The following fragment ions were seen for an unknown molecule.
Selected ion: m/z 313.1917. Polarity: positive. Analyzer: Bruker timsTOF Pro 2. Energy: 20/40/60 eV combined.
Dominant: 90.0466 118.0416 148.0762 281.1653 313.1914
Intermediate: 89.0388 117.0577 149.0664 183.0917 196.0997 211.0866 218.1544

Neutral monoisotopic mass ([M+H]+): 313.1917 - 1.0073 = 312.1844 Da
We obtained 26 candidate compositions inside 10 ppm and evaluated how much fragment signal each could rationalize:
C16H25FN2O3 -1.6 ppm, 88%
C19H24N2O2 +2.1 ppm, 95%
C9H22F2N8O2 +3.3 ppm, 73%
The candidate C19H24N2O2 wins on explained fragment intensity; error +2.1 ppm, RDBE 9.
Here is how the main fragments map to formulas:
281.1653 C18H21N2O+, loss of methanol (CH4O)
211.0866 C13H11N2O+, loss of C6H14O
196.0997 C13H12N2+, loss of C6H13O2
183.0917 C12H11N2+, loss of C7H14O2
148.0762 C9H10NO+, loss of C10H15NO
118.0416 C8H6O+, loss of C11H19N2O
117.0577 C8H7N+, loss of C11H18NO2
90.0466 C7H6+, loss of C12H19N2O2
89.0388 C7H5+, loss of C12H20N2O2
Compound: COCc1ccc(C(=O)N(CC(C)(C)C)c2cccnc2)cc1; Formula: C19H24N2O2
